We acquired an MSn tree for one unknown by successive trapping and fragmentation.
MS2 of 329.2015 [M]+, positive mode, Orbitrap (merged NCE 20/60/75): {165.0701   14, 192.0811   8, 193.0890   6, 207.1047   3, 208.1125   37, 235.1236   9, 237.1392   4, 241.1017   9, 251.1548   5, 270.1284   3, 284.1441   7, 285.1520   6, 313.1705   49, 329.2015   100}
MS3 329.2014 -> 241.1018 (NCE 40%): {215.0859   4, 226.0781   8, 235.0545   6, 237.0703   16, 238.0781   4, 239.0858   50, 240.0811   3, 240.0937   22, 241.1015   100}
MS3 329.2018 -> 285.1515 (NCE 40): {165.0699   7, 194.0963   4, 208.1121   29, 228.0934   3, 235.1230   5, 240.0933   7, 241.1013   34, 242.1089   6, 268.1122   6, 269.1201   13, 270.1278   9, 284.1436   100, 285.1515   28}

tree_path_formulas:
C23H25N2+ -(C4H12N2)-> C19H13+
C23H25N2+ -(C2H6N)-> C21H19N+
Formula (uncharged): C23H25N2+
Title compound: Malachite green cation
Structure, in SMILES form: CN(C)c1ccc(C(=C2C=CC(=[N+](C)C)C=C2)c2ccccc2)cc1
